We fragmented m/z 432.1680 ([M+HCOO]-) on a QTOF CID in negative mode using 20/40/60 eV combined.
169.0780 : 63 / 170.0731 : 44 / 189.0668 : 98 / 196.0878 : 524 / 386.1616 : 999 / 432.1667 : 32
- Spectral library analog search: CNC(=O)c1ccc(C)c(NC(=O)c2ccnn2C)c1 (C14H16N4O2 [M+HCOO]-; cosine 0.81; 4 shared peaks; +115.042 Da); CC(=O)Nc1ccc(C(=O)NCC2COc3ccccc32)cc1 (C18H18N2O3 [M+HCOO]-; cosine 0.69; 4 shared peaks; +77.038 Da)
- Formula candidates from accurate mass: C22H21N5O2 (+0.7 ppm), C12H27F2N7OS2 (+2.9 ppm), C12H28ClFN7O2P (-4.3 ppm), C16H34ClNO3S2 (+7.6 ppm), C19H25N5O2S (-8.0 ppm); 80 CHNOPSFCl formulas within 10 ppm
- Molecular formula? C22H21N5O2
- MS2 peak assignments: 386.1616 C22H20N5O2-, 196.0878 C12H10N3-, 189.0668 C10H9N2O2-, 170.0731 C10H8N3-, 169.0780 C11H9N2-
- Give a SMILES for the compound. C(N)(=O)c1cccc(C(=O)N2CCN(c3ccnc(-c4ccccc4)n3)CC2)c1
